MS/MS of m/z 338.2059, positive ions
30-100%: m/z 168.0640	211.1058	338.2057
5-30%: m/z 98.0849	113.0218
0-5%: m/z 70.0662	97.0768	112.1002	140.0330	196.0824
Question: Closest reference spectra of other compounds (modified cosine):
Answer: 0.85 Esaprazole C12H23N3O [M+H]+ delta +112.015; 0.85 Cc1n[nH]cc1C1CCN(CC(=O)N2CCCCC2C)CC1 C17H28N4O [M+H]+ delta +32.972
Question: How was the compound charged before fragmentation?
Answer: [M+H]+
Question: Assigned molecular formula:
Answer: C15H26F3N3O2
Question: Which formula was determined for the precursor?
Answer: C15H27F3N3O2+
Question: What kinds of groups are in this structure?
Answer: amide, alcohol, tertiary amine, piperidine, piperazine, trifluoromethyl
Question: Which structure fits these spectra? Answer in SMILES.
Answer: CC1CCCCN1C(=O)CN1CCN(CC(O)C(F)(F)F)CC1
Question: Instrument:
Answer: Bruker timsTOF Pro 2
Question: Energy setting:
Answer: stepped 20/40/60 eV
Question: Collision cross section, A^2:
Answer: 181.5
